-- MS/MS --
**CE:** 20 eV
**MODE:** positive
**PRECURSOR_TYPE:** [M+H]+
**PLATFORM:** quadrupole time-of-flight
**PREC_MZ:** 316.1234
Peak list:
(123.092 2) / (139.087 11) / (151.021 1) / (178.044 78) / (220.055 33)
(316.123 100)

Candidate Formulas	C15H17N5OS (+2.4 ppm), C20H14FN3 (-3.3 ppm), C13H27Cl2NOS (-9.3 ppm); 43 CHNOPSFCl formulas within 10 ppm
Formula	C15H17N5OS
Fragments	220.055 C10H10N3OS+; 178.044 C8H8N3S+; 139.087 C7H11N2O+
Groups	morpholine; thiophene; pyrazole; pyrimidine
Smiles	Cc1n[nH]c(C)c1C1COCCN1c1ncnc2sccc12
